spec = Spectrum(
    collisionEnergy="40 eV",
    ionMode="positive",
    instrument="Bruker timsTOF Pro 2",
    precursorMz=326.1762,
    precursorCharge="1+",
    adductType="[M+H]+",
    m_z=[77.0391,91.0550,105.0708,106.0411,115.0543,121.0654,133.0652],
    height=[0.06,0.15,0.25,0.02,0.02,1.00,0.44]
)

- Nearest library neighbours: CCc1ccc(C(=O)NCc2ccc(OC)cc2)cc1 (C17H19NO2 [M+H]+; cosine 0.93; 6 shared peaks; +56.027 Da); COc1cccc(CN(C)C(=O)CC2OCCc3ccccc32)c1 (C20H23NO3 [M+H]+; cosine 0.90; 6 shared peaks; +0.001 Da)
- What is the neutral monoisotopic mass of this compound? 325.1678
- Possible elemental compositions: C20H23NO3 (+3.5 ppm), C12H28ClN5OS (-4.3 ppm), C13H28FN3OS2 (+9.7 ppm); 28 CHNOPSFCl formulas within 10 ppm
- Empirical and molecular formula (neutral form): C20H23NO3
- Assigned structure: COc1cccc(CN(C)C(=O)CC2CCOc3ccccc32)c1
- Record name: 2-(3,4-dihydro-2H-1-benzopyran-4-yl)-N-[(3-methoxyphenyl)methyl]-N-methylacetamide
